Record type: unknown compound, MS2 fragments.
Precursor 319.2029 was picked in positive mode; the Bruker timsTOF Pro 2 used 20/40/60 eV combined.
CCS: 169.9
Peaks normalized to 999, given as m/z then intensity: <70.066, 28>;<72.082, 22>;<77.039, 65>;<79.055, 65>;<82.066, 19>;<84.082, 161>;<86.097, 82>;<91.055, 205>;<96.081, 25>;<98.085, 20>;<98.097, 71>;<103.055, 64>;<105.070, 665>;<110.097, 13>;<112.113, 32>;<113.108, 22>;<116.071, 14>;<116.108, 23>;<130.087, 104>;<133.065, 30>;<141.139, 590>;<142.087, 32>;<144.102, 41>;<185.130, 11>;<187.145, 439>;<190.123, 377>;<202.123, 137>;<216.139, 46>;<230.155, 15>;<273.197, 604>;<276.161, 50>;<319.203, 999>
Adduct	[M+H]+
Formula	C18H26N2O3
Smiles	CCC(C(=O)O)N1CCCN(C(=O)CCc2ccccc2)CC1
Name	2-[4-(3-phenylpropanoyl)-1,4-diazepan-1-yl]butanoic acid
